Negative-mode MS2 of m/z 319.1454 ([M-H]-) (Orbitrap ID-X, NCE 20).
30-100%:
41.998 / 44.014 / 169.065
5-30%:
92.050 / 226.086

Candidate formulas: C13H25F4O2P (-0.5 ppm), C20H20N2O2 (+0.6 ppm), C14H26Cl2N4 (-2.4 ppm), C17H21FN2O3 (-2.9 ppm), C15H21ClN6 (+3.3 ppm); 18 CHNOPSFCl formulas within 5 ppm. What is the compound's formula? C20H20N2O2. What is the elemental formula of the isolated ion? C20H19N2O2-. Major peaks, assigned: 226.086 C14H12NO2-; 44.014 CH2NO-; 41.998 CNO-. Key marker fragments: 41.998 = cyanate. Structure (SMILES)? O=C(NCCC(O)c1cccc2ccccc12)Nc1ccccc1.
